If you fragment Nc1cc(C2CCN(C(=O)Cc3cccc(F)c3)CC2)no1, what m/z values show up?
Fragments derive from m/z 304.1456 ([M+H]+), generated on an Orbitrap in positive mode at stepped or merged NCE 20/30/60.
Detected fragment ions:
{55.0542   11% = C4H7+, 56.0495   15% = C3H6N+, 80.0494   8% = C5H6N+, 82.0652   4% = C5H8N+, 84.0806   46% = C5H10N+, 95.0606   4% = C5H7N2+, 106.0651   25% = C7H8N+, 109.0450   54% = C7H6F+, 120.0443   7% = C7H6NO+, 123.0916   7% = C7H11N2+, 125.0707   5% = C6H9N2O+, 134.0599   5% = C8H8NO+, 151.0865   41% = C8H11N2O+, 168.1130   100% = C8H14N3O+, 220.1132   7% = C13H15FNO+, 304.1456   16% = C16H19FN3O2+}
